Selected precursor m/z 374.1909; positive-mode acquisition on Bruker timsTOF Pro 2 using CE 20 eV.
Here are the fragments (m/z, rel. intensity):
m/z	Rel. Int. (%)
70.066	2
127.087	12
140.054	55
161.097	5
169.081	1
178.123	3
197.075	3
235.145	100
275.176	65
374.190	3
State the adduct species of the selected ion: [M+H]+. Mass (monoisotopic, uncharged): 373.1824. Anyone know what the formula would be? C20H27N3O2S. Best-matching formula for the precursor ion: C20H28N3O2S+. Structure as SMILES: COc1ccc(C2CCCN2C(=O)CNC(C)(C)c2ncc(C)s2)cc1.
